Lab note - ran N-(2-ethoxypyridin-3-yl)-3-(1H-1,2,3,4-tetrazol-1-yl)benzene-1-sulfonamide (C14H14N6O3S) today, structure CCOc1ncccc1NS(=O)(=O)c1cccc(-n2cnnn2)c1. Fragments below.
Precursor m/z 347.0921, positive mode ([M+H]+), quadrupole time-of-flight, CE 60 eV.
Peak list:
- peak(81.045, 20) [C4H5N2+]
- peak(82.053, 85) [C4H6N2+]
- peak(90.035, 4) [C6H4N+]
- peak(93.045, 5) [C5H5N2+]
- peak(95.061, 2) [C5H7N2+]
- peak(110.048, 100)
- peak(118.052, 2)
- peak(123.055, 5) [C6H7N2O+]
- peak(155.061, 3)
- peak(156.064, 2)
- peak(156.070, 4)
- peak(170.073, 2)
